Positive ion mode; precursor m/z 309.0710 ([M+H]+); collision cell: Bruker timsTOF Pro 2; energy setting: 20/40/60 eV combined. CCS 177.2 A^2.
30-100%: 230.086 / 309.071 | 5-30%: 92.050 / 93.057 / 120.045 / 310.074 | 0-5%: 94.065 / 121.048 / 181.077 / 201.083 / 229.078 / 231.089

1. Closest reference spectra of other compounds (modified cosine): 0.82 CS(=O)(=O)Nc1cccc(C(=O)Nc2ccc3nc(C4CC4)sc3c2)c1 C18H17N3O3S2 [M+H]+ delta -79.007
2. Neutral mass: 308.0631
3. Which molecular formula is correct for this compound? C14H13FN2O3S
4. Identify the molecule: N-(3-fluoro-4-methanesulfonylphenyl)-2-methylpyridine-3-carboxamide
5. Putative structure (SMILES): N(C(=O)c1cccnc1C)c1ccc(S(C)(=O)=O)c(F)c1
